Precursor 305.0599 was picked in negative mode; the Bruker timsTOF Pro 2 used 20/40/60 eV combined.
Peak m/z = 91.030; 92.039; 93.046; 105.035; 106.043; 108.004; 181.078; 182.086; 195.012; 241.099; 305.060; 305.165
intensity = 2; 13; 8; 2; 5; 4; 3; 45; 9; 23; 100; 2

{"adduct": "[M-H]-", "formula": "C14H14N2O4S", "smiles": "n1ccc(NS(=O)(=O)c2ccc(C(=O)OC)cc2C)cc1"}
